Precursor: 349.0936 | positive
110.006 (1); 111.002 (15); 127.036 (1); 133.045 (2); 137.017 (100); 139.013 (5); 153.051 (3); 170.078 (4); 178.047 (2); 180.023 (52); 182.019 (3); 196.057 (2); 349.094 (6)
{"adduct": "[M+H]+", "formula": "C16H14F2N4OS", "smiles": "O=C(NCc1cn2ccsc2n1)N1CCc2c(F)ccc(F)c2C1", "instrument": "Bruker timsTOF Pro 2", "collision_energy": "stepped 20/40/60 eV", "ccs": "181.1"}
